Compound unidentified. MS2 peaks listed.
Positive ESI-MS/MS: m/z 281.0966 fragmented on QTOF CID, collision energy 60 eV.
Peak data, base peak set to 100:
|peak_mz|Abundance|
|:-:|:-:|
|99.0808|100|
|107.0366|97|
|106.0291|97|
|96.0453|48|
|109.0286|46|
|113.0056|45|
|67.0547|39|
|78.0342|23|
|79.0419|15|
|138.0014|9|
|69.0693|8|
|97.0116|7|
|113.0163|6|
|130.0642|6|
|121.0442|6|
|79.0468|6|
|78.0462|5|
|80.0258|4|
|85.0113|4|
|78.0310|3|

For [M+H]+ the neutral molecule weighs 281.0966 - 1.0073 = 280.0893.
Against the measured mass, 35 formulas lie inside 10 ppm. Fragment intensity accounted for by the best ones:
C13H16N2O3S +4.1 ppm, 99%
C7H17N6O2PS +7.8 ppm, 98%
C8H14F2N6OS -8.8 ppm, 98%
Result: C13H16N2O3S (+4.1 ppm, RDBE 7). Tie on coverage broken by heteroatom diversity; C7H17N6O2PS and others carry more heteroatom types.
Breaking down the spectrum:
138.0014 C6H4NOS+, loss of C7H13NO2
113.0056 C5H5OS+, loss of C8H12N2O2
99.0808 C6H11O+, loss of C7H6N2O2S
69.0693 C5H9+, loss of C8H8N2O3S
67.0547 C5H7+, loss of C8H10N2O3S
Substructures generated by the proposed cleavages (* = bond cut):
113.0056 *OC1CCCC1S*
99.0808 *C1CCCC1OC
69.0693 *C1CCCC1*
67.0547 *C1CCCC1*
Output: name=rac-2-{[(1R,2R)-2-methoxycyclopentyl]sulfanyl}-5-(2-methylfuran-3-yl)-1,3,4-oxadiazole; formula=C13H16N2O3S; smiles=COC1CCCC1Sc1nnc(-c2ccoc2C)o1
